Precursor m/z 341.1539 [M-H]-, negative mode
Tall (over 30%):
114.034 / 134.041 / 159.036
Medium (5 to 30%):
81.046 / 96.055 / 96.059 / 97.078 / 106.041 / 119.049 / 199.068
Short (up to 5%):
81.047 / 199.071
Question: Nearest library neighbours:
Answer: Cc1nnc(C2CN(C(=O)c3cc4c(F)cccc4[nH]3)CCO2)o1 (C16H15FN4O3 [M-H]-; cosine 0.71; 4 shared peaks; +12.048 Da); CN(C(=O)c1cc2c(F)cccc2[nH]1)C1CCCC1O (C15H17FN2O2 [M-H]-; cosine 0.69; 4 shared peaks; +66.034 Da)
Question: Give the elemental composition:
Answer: C17H19FN6O
Question: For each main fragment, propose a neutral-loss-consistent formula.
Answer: 106.041 C5H4N3-, 96.055 C4H6N3-, 81.046 C4H5N2-
Question: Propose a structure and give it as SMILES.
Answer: c1(C)cc(NC(=O)c2cn(-c3ccc(F)cc3)nn2)n(C(C)(C)C)n1
Question: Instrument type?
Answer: Bruker timsTOF Pro 2
Question: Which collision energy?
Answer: 60 eV
Question: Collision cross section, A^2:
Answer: 191.3
